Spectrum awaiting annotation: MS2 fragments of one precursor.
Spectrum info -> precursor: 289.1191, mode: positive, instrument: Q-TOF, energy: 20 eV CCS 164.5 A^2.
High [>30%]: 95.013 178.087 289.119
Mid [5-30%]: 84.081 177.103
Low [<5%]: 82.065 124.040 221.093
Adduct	[M+H]+
Formula	C15H16N2O4
Groups	amide, piperidine, furan
Smiles	o1ccc(C(=O)N2CCC(NC(=O)c3ccoc3)CC2)c1
